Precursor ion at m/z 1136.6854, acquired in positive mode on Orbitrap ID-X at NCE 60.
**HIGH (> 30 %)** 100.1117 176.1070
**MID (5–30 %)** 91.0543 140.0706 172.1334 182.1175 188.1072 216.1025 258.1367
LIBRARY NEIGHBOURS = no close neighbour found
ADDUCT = [M+NH4]+
FORMULA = C60H90N6O14
DIAGNOSTIC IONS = 91.0543 = benzyl/tropylium
NAME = Emodepside
SMILES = CC(C)CC1C(=O)OC(Cc2ccc(N3CCOCC3)cc2)C(=O)N(C)C(CC(C)C)C(=O)OC(C)C(=O)N(C)C(CC(C)C)C(=O)OC(Cc2ccc(N3CCOCC3)cc2)C(=O)N(C)C(CC(C)C)C(=O)OC(C)C(=O)N1C
